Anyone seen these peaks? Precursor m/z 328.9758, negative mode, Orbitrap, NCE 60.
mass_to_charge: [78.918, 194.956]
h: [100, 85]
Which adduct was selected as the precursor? [M-H]-. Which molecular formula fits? C15H11BrN2S. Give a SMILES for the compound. Brc1ccc(Nc2nc(-c3ccccc3)cs2)cc1.
